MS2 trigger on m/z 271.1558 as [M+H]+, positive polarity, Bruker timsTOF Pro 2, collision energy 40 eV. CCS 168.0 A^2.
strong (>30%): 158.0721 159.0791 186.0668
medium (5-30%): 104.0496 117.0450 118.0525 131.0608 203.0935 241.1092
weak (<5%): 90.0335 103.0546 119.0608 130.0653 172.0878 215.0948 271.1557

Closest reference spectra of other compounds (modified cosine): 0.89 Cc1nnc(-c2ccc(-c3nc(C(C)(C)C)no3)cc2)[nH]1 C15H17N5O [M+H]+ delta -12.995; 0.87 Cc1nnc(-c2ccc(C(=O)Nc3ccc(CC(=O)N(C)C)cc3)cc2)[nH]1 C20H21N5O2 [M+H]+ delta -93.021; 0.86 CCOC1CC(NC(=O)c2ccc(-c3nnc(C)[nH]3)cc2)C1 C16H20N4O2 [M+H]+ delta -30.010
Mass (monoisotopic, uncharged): 270.1481
Formula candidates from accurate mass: C15H18N4O (+1.7 ppm), C12H19FN4O2 (-2.5 ppm), C13H23N2O2P (-4.4 ppm), C8H15FN10 (+7.4 ppm), C12H24F2O2S (+7.5 ppm); 16 CHNOPSFCl formulas within 10 ppm
Which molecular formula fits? C15H18N4O
Major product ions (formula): 186.0668 C10H8N3O+, 159.0791 C11H11O+, 158.0721 C9H8N3+
Exam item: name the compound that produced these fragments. N-[(1S)-2,2-dimethylcyclopropyl]-4-(5-methyl-4H-1,2,4-triazol-3-yl)benzamide
Molecular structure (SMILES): Cc1nnc(-c2ccc(C(=O)NC3CC3(C)C)cc2)[nH]1
